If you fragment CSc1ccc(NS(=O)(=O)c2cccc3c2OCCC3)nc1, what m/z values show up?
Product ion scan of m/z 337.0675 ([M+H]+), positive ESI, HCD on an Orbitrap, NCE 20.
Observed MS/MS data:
140.040   100; 149.060   3; 181.032   3; 197.026   24; 215.037   19;
337.067   44
